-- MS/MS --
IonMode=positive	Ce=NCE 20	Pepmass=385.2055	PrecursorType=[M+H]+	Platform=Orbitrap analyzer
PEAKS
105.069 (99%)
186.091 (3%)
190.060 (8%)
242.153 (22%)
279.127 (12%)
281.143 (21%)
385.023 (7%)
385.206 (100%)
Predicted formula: C21H28N4OS. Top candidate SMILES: Cc1ccc(CN(Cc2cc(=O)n3nc(C(C)C)sc3n2)CC(C)C)cc1.
